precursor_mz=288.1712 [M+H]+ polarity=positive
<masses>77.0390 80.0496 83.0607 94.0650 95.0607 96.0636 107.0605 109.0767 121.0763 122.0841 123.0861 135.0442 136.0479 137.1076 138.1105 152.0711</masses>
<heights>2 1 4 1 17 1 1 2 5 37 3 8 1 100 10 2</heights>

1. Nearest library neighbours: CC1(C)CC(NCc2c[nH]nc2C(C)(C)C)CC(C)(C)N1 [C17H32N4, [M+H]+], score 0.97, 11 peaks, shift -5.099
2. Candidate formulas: C8H23ClFN7O (+0.9 ppm), C16H21N3O2 (+1.9 ppm), C15H26ClNO2 (-4.5 ppm), C10H23F2N3O4 (-6.1 ppm); 14 CHNOPSFCl formulas within 10 ppm
3. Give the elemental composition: C16H21N3O2
4. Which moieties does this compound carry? secondary amine; benzene ring; pyrazole
5. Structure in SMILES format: CC(C)(C)c1n[nH]cc1CNCc1cccc2c1OCO2
6. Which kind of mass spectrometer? Bruker timsTOF Pro 2
7. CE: stepped 20/40/60 eV
8. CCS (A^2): 170.4
